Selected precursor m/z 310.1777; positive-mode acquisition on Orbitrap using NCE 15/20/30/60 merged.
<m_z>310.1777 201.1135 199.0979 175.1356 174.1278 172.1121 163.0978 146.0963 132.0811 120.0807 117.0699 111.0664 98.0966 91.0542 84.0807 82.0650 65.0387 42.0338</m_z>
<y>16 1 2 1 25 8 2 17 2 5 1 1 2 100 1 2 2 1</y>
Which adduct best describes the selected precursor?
[M+H]+
Possible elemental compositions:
C16H19N7 (+0.7 ppm), C8H20F5N7 (+1.3 ppm), C15H29ClFNS (+3.5 ppm); 10 CHNOPSFCl formulas within 5 ppm
From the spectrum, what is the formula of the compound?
C16H19N7
What's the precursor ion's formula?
C16H20N7+
Peak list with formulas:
174.1278 C12H16N+, 172.1121 C12H14N+, 146.0963 C10H12N+, 120.0807 C8H10N+, 91.0542 C7H7+
Which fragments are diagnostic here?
91.0542 = benzyl/tropylium
Which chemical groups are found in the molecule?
tertiary amine, benzene ring, piperidine
Proposed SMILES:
c1ccc(CN2CCC(Nc3ccc4nnnn4n3)CC2)cc1
